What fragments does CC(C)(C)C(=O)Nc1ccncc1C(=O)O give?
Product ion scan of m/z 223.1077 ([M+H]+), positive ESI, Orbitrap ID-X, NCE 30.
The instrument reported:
peak	M/Z	norm. int.	label
1	57.0695	59	C4H9+
2	121.0392	11	C6H5N2O+
3	122.0232	3	C6H4NO2+
4	139.0498	100	C6H7N2O2+
5	140.0338	11
6	223.1075	13	C11H15N2O3+
